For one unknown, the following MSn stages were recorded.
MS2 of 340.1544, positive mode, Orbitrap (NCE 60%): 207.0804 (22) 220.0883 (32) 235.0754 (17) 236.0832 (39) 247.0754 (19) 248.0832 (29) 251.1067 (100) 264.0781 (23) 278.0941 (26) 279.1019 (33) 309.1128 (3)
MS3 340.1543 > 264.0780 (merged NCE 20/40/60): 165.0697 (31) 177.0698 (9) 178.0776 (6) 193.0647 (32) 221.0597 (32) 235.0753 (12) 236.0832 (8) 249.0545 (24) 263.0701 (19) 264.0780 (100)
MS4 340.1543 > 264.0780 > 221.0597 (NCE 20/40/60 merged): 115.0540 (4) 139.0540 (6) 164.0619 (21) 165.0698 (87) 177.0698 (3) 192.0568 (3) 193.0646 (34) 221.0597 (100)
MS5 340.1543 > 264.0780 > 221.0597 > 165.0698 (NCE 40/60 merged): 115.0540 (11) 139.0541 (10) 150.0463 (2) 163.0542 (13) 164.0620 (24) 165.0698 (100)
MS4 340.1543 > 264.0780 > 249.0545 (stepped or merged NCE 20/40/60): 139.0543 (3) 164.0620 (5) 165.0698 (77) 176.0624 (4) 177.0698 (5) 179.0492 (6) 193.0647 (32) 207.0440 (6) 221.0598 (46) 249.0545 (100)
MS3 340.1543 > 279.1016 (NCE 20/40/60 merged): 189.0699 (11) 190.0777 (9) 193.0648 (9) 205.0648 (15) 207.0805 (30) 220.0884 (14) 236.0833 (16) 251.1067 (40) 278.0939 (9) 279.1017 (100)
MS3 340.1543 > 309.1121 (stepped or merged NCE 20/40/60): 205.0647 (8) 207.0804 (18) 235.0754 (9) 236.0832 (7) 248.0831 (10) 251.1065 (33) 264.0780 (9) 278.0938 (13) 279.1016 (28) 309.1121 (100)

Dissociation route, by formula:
C20H22NO4+ -(C3H10NO)-> C17H12O3+ -(C2H3O)-> C15H9O2+ -(C2O2)-> C13H9+
C20H22NO4+ -(C3H10NO)-> C17H12O3+ -(CH3)-> C16H9O3+
C20H22NO4+ -(C2H7NO)-> C18H15O3+
C20H22NO4+ -(CH5N)-> C19H17O4+
In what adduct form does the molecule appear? [M+H]+. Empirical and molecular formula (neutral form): C20H21NO4. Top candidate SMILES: COc1cc2c(cc1OC)-c1c3c(cc4c1C(C2)N(C)CC4)OCO3. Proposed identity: L-dicentrine.
